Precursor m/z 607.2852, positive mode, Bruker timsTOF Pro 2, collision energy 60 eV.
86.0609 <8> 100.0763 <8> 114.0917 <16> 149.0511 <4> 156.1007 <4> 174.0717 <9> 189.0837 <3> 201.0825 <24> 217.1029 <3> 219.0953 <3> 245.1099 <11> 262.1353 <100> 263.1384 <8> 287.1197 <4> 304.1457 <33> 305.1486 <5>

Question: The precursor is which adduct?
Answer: [2M+H]+
Question: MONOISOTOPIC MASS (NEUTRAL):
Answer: 303.1383
Question: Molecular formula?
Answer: C16H18FN3O2
Question: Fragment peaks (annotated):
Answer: 304.1457 C16H19FN3O2+, 262.1353 C14H17FN3O+, 201.0825 C12H10FN2+, 174.0717 C11H9FN+, 156.1007 C8H14NO2+, 114.0917 C6H12NO+, 100.0763 C5H10NO+, 86.0609 C4H8NO+
Question: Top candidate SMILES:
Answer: CC(=O)N1CCOC2CCN(c3ccc(F)cc3C#N)CC21
Question: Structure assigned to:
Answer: 2-{4-acetyl-octahydro-2H-pyrido[4,3-b][1,4]oxazin-6-yl}-5-fluorobenzonitrile
